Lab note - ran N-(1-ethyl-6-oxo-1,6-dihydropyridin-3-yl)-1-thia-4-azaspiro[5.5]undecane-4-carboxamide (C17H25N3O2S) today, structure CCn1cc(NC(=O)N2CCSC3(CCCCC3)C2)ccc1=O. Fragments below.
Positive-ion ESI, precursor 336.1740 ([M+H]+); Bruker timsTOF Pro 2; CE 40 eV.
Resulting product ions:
> 30 %: 137.0349, 165.0664 | 5–30 %: 119.0242 | ≤ 5 %: 172.1163
CCS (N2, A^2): 187.7
